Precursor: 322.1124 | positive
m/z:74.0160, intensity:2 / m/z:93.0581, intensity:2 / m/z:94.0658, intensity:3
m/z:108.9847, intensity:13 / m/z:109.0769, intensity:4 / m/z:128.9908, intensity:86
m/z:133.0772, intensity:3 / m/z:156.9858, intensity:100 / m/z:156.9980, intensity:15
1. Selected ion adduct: [M+H]+
2. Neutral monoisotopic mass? 321.1044
3. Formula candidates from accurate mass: C13H20FNO5S (+1.6 ppm), C16H17ClFN3O (+2.2 ppm), C16H20ClN3S (-4.7 ppm), C14H21F2NOS2 (+5.8 ppm), C10H20N5O3PS (+8.3 ppm); 52 CHNOPSFCl formulas within 10 ppm
4. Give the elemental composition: C16H17ClFN3O
5. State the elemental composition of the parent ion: C16H18ClFN3O+
6. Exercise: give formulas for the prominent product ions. 156.9858 C7H3ClFO+, 128.9908 C6H3ClF+
7. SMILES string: Cc1n[nH]c(C)c1C1CCCN1C(=O)c1ccc(F)cc1Cl
8. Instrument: Bruker timsTOF Pro 2
9. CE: 60 eV
10. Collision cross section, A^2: 172.4
